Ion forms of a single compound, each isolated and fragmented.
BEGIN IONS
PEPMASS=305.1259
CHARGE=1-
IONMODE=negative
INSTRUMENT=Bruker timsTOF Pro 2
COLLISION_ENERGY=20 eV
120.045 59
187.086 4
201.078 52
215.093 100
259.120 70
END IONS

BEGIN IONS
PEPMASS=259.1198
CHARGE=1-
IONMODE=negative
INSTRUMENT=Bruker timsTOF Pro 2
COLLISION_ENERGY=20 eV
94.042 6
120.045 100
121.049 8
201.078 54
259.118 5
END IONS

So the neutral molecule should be 260.1277 from 305.1259 as [M+HCOO]-; 260.1271 from 259.1198 as [M-H]-.
{"formula": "C13H16N4O2", "fragments": "from the [M-H]- precursor, 201.078 C10H9N4O-; 120.045 C7H6NO-; 94.042 C4H4N3-", "smiles": "n1nc(CNC(=O)c2ccccc2)cn1CC(C)O"}
